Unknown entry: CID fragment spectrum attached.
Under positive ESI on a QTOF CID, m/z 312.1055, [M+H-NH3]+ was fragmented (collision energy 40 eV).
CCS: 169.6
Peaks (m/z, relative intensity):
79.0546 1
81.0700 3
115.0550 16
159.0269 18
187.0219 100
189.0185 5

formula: C18H20N2O2S
name: N-[(1-carbamoylcyclopentyl)methyl]-3-phenylthiophene-2-carboxamide
smiles: O=C(N)C1(CNC(=O)c2sccc2-c2ccccc2)CCCC1
